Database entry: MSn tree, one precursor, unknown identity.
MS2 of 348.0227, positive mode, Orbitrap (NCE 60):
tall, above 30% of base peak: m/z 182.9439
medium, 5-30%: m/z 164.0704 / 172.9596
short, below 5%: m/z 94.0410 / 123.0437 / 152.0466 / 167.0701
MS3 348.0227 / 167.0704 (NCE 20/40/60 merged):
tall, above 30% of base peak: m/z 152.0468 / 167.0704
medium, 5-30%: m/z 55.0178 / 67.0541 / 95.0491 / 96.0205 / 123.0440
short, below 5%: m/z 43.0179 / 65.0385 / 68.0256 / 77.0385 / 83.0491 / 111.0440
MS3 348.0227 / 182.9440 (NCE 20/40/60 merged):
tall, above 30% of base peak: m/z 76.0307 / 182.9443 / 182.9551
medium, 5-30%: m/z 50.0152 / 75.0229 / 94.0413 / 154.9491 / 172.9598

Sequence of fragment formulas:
C16H15BrNO3+, minus C9H11NO2 gives C7H4BrO+
{"adduct": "[M+H]+", "formula": "C16H14BrNO3", "smiles": "Cc1cc(NC(=O)c2ccc(Br)cc2)cc2c1OCCO2"}
